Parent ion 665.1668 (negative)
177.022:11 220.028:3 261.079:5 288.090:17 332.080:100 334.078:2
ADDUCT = [2M-H]-
NEUTRAL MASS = 333.0880
FORMULA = C16H16ClN3O3
PRECURSOR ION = C32H31Cl2N6O6-
SMILES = CC1(C(=O)O)CCN(C(=O)c2cnn(-c3ccc(Cl)cc3)c2)C1
NAME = 1-[1-(4-chlorophenyl)-1H-pyrazole-4-carbonyl]-3-methylpyrrolidine-3-carboxylic acid
INSTRUMENT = Bruker timsTOF Pro 2
COLLISION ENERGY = 20/40/60 eV combined
CCS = 249.9
